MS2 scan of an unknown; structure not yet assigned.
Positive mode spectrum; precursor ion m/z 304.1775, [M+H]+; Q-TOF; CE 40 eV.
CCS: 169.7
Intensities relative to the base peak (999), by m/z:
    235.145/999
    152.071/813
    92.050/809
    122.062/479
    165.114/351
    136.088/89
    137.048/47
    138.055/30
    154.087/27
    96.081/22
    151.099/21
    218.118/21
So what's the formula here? C15H21N5O2
Q: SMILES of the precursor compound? COc1c(OC)ccnc1CN1CCCCC1c1nc[nH]n1
